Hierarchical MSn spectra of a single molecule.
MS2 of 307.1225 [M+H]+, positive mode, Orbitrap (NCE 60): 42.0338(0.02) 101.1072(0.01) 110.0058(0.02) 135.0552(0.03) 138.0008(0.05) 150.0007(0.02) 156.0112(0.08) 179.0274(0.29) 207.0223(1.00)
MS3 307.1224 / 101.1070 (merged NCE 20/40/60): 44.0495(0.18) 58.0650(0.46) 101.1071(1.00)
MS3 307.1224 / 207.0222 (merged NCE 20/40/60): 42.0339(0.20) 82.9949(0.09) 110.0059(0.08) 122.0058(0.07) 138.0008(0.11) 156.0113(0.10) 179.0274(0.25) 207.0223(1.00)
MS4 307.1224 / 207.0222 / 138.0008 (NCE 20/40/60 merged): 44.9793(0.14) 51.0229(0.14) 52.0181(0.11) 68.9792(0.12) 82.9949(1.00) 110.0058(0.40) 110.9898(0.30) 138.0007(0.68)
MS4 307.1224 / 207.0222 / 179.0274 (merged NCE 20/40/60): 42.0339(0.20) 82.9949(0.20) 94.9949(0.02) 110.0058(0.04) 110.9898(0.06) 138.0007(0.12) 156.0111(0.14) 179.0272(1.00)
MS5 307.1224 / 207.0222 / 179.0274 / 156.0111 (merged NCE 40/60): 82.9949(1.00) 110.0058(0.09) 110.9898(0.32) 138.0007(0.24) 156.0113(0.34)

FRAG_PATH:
C14H19N4O2S+, minus C9H6N2O2S gives C5H13N2+
C14H19N4O2S+, minus C5H12N2 gives C9H7N2O2S+, minus CO gives C8H7N2OS+
- What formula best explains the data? C14H18N4O2S
- Predicted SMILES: Cc1c(C(=O)N2CCN(C)CC2)sc2ncn(C)c(=O)c12
